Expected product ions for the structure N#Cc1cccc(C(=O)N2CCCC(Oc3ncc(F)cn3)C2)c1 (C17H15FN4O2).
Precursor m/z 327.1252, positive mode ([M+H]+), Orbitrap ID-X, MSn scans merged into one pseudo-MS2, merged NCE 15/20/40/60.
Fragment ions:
51.0230 16
75.0229 24
76.0182 9
92.0494 2
102.0338 15
120.0443 20
130.0287 100
130.0396 57
159.0553 7
213.1023 59
